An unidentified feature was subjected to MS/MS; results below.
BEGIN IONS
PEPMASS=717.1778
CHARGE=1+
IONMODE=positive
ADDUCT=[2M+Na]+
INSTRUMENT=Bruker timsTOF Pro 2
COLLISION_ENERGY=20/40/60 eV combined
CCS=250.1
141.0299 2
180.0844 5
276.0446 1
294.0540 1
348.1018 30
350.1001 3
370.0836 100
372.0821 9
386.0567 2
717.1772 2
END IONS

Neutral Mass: 347.0940
Precursor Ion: C32H34N6NaO8S2+
Fragments: 180.0844 C10H14NS+
Formula: C16H17N3O4S
Rdbe: 10
Groups: amide; imide; urea; thioether; benzene ring
Smiles: c1ccc2c(c1)SC(C)CCN2C(=O)CN1C(=O)C(=O)N(C)C1=O
